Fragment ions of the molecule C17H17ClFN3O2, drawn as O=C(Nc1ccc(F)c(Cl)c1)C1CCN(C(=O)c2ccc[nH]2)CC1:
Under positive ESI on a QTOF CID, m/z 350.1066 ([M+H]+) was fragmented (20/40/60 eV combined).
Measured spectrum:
77.039 2 = C6H5+ | 84.081 35 = C5H10N+ | 94.029 25 | 94.066 11 | 112.077 100 = C6H10NO+ | 144.002 3 = C6H4ClFN+ | 196.033 3 = C10H8ClFN+ | 205.098 3 | 240.059 3 = C12H12ClFNO+ | 257.086 100 = C12H15ClFN2O+ | 283.064 13 = C13H13ClFN2O2+ | 350.108 9 = C17H18ClFN3O2+.
CCS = 180.8
